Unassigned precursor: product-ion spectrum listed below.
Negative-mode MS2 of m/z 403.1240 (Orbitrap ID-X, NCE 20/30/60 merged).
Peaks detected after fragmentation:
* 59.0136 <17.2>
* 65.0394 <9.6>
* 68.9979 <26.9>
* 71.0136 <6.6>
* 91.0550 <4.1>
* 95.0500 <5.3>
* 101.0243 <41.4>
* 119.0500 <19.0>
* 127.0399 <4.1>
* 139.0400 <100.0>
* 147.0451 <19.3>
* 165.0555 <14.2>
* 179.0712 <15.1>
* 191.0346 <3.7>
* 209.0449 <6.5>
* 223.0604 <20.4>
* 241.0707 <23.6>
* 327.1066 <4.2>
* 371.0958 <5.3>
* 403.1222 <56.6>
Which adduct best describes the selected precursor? [M-H]-
Assigned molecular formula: C17H24O11
Biosynthetic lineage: Terpenoids; Monoterpenoids; Iridoids monoterpenoids
Name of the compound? 11-Methylforsythide
Q: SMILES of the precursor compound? COC(=O)C1=COC(OC2OC(CO)C(O)C(O)C2O)C2C(C(=O)O)CCC12
What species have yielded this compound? Forsythia europaea
